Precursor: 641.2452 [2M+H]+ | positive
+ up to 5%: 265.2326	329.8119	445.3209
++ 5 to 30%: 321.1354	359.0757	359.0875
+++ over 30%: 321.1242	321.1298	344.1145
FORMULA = C16H20N2O3S
PRECURSOR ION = C32H41N4O6S2+
INSTRUMENT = Bruker timsTOF Pro 2
COLLISION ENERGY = 20 eV
CCS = 239.4
